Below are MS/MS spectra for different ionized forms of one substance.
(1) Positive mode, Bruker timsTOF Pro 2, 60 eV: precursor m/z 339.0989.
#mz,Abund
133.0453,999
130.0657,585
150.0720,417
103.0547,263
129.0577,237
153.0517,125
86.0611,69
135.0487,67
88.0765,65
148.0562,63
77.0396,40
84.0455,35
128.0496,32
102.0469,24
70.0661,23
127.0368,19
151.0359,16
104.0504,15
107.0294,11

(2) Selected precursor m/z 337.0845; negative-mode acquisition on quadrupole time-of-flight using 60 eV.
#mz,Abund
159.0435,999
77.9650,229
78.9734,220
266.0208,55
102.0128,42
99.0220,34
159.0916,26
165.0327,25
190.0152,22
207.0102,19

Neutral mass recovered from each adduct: 338.0916 from 339.0989 as [M+H]+; 338.0918 from 337.0845 as [M-H]-.
Question: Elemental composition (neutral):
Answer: C13H17F3N2O3S
Question: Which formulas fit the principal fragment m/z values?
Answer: from the [M+H]+ precursor, 148.0562 C9H7FN+; 133.0453 C9H6F+; 103.0547 C8H7+; 88.0765 C4H10NO+; 86.0611 C4H8NO+
Question: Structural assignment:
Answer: O=S(=O)(NCCc1ccccc1C(F)(F)F)N1CCOCC1
